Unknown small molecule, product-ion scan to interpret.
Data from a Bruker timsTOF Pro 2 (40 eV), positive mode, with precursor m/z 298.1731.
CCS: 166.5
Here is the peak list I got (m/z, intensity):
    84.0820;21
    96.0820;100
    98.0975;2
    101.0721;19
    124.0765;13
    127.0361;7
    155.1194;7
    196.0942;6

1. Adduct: [M+H]+
2. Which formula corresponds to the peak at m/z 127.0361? C7H5F2+
3. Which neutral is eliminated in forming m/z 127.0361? C8H17N3O
4. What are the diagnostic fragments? 84.0820 = tetrahydropyridinium (piperidine type)
5. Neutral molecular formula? C15H21F2N3O
6. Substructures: amide, secondary amine, tertiary amine, benzene ring, piperidine, aryl fluoride
7. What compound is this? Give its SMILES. N(Cc1cccc(F)c1F)C1CCN(CC(=O)NC)CC1
